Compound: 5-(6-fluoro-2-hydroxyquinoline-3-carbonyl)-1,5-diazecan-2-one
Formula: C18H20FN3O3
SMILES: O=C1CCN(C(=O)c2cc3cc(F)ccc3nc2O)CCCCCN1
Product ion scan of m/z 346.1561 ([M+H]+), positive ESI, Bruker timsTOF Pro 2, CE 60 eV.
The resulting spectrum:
S [over 30%]: 134.0405 190.0304
M [5 to 30%]: 146.0408 107.0298 98.0971 162.0359 86.0974 189.0468 171.0364
W [up to 5%]: 126.0341 84.0819
CCS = 176.5
